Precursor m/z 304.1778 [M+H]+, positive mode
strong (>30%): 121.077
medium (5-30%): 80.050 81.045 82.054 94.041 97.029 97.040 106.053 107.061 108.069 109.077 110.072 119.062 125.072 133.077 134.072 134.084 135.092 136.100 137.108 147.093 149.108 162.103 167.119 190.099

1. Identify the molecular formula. C15H21N5O2
2. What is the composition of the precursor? C15H22N5O2+
3. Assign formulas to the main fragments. 135.092 C8H11N2+; 121.077 C7H9N2+; 119.062 C7H7N2+
4. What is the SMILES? CCn1cc(NC(=O)C2CCOC2c2nccn2CC)cn1
5. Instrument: Bruker timsTOF Pro 2
6. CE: 60 eV
7. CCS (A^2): 176.5
